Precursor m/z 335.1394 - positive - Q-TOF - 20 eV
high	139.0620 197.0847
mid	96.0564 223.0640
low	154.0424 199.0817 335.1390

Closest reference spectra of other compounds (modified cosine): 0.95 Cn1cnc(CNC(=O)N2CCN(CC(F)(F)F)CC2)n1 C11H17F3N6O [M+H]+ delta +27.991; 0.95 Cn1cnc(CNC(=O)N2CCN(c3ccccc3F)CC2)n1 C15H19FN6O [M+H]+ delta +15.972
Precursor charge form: [M+H]+
Possible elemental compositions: C15H19ClN6O (+3.7 ppm), C13H23N2O6P (+8.2 ppm), C15H24F2N2S2 (-8.3 ppm), C8H24FN6O3PS (-9.3 ppm); 65 CHNOPSFCl formulas within 10 ppm
Write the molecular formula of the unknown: C15H19ClN6O
Candidate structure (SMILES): Cn1cnc(CNC(=O)N2CCN(c3ccccc3Cl)CC2)n1
Chemical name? 4-(2-chlorophenyl)-N-[(1-methyl-1H-1,2,4-triazol-3-yl)methyl]piperazine-1-carboxamide
